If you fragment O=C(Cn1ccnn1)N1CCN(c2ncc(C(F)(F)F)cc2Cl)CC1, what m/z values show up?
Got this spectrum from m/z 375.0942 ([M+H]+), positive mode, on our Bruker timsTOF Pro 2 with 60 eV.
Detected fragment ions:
│ m/z │ rel_int │ annotation │
│ 83.060 │ 13 │ C4H7N2+ │
│ 84.069 │ 15 │ C4H8N2+ │
│ 179.983 │ 100 │ C6H2ClF3N+ │
│ 187.049 │ 14 │  │
│ 196.015 │ 20 │  │
│ 197.009 │ 25 │ C6H5ClF3N2+ │
│ 209.010 │ 36 │ C7H5ClF3N2+ │
│ 221.010 │ 52 │ C8H5ClF3N2+ │
│ 223.025 │ 48 │ C8H7ClF3N2+ │
│ 235.025 │ 13 │ C9H7ClF3N2+ │
│ 248.020 │ 11 │ C9H6ClF3N3+ │
│ 249.041 │ 20 │ C10H9ClF3N2+ │
Ion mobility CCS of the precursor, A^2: 176.2
